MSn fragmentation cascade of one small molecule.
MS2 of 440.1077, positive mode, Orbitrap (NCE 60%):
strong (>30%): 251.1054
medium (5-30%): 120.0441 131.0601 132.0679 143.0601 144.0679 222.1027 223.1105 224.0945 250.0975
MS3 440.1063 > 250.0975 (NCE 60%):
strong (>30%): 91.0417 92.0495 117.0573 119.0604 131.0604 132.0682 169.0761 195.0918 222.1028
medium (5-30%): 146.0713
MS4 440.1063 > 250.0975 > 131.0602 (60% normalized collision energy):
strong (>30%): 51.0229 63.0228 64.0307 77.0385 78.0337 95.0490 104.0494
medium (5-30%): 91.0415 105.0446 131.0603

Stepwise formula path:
C22H19FN3O4S+ -(C7H7FO3S)-> C15H12N3O+ -(C7H5NO)-> C8H7N2+
- Ion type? [M+H]+
- MolecularFormula: C22H18FN3O4S
- What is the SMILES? c1(OC)ccc(S(=O)(=O)Nc2ccc(-n3c(C)nc4ccccc4c3=O)cc2)cc1F
